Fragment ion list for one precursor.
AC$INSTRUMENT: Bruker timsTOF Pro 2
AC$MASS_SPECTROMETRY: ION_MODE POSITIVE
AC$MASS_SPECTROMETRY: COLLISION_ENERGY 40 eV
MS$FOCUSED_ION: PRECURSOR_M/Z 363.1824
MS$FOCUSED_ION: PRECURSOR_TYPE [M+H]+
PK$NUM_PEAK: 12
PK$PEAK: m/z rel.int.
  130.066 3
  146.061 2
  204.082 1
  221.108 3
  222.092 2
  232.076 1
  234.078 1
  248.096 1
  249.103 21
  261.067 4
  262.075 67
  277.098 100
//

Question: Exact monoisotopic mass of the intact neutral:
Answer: 362.1743
Question: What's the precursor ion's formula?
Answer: C21H23N4O2+
Question: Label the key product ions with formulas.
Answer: 277.098 C17H13N2O2+, 262.075 C16H10N2O2+, 261.067 C16H9N2O2+, 249.103 C16H13N2O+, 221.108 C15H13N2+
Question: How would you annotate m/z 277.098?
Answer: C17H13N2O2+
Question: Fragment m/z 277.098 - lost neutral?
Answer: C4H10N2
Question: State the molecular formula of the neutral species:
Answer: C21H22N4O2
Question: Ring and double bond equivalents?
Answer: 13
Question: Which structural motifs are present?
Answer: amide, methoxy, secondary amine, benzene ring, pyrrolidine, pyrazole
Question: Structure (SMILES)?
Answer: COc1ccccc1-c1nn(-c2ccccc2)cc1C(=O)NC1CCNC1
